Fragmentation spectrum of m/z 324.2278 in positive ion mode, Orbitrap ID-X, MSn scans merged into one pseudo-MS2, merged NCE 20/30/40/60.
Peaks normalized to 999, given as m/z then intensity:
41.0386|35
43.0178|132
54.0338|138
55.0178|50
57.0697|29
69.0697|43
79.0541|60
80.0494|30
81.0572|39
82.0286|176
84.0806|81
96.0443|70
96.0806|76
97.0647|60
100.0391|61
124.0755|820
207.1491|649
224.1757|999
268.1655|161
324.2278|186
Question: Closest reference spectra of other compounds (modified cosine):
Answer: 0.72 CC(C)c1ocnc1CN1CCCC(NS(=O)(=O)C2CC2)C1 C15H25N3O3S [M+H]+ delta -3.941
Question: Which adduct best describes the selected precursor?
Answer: [M+H]+
Question: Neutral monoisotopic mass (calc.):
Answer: 323.2209
Question: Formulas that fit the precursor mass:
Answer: C17H29N3O3 (-1.1 ppm), C12H30ClN7O (+1.5 ppm), C17H32ClF2N (+4.3 ppm); 8 CHNOPSFCl formulas within 5 ppm
Question: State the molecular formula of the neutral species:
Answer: C17H29N3O3
Question: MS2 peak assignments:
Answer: 224.1757 C12H22N3O+, 207.1491 C12H19N2O+, 124.0755 C7H10NO+
Question: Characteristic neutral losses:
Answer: C5H8O2 (a Boc group, as isobutene + CO2) to 224.1757
Question: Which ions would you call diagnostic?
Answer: 84.0806 = tetrahydropyridinium (piperidine type)
Question: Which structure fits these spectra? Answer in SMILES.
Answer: CC(C)c1ocnc1CN1CCC(NC(=O)OC(C)(C)C)CC1
